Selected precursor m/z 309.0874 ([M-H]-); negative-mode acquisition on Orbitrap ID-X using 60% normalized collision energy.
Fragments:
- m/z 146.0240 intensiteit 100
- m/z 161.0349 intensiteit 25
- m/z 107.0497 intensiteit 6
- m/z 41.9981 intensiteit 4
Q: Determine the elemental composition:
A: C17H14N2O4
Q: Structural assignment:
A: Cc1ccccc1OCC(=O)NN1C(=O)c2ccccc2C1=O
